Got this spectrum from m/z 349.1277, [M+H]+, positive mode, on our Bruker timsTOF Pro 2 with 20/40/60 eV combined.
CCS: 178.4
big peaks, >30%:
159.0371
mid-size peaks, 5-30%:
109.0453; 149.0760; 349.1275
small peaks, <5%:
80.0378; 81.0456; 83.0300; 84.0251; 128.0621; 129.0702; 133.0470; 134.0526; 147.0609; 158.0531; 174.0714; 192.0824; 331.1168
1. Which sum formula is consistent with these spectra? C17H15F3N4O
2. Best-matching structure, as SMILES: Cc1ccc(F)cc1C1(c2noc(-c3cc(C(F)F)n(C)n3)n2)CC1
